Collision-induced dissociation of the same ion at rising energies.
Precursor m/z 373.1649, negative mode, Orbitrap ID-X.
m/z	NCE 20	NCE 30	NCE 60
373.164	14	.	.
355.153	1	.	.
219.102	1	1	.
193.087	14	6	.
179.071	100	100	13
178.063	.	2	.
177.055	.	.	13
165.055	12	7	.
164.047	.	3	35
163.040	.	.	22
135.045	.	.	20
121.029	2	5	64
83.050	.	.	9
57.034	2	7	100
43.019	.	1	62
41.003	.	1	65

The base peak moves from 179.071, C10H11O3-, at the lowest energy to 57.034, C3H5O-, at the highest.
1. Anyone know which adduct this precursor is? [M-H]-
2. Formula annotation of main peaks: 193.087 C11H13O3-, 179.071 C10H11O3-, 177.055 C10H9O3-, 165.055 C9H9O3-, 164.047 C9H8O3-, 163.040 C9H7O3-, 135.045 C8H7O2-, 121.029 C7H5O2-
3. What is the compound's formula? C21H26O6
4. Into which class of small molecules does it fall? Linear diarylheptanoids
5. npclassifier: Shikimates and Phenylpropanoids / Diarylheptanoids / Linear diarylheptanoids
6. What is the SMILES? COc1cc(CCC(=O)CC(O)CCc2ccc(O)c(OC)c2)ccc1O
7. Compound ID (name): (5S)-5-hydroxy-1,7-bis(4-hydroxy-3-methoxyphenyl)heptan-3-one
8. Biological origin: Zingiber officinale
